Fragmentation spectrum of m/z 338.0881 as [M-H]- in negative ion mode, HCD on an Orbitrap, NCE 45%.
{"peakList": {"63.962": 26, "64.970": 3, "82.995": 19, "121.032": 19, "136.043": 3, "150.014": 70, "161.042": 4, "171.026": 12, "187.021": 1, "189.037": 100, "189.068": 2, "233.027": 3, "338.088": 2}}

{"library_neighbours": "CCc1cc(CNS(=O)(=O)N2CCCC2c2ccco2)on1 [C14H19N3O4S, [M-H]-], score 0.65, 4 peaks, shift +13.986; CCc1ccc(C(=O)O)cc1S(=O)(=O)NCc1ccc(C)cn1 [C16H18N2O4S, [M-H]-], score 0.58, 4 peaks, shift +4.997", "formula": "C16H21NO3S2", "precursor_ion": "C16H20NO3S2-", "rdbe": "7", "smiles": "CC(C)CS(=O)(=O)NCc1ccc(C(O)c2ccccc2)s1"}
